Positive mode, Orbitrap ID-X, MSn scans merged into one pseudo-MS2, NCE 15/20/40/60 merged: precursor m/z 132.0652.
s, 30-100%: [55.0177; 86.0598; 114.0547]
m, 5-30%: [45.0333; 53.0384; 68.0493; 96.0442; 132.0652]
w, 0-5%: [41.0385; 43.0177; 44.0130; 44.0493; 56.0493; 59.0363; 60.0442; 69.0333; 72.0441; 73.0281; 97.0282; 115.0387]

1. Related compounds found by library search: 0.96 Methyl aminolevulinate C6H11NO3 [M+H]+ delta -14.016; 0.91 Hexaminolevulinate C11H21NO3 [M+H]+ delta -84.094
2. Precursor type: [M+H]+
3. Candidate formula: C5H9NO3
4. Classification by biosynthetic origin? Amino acids and Peptides; Small peptides
5. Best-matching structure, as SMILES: NCC(=O)CCC(=O)O
6. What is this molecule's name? 5-Aminolevulinic acid
7. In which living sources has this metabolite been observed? Phaseolus vulgaris, Homo sapiens, Escherichia coli
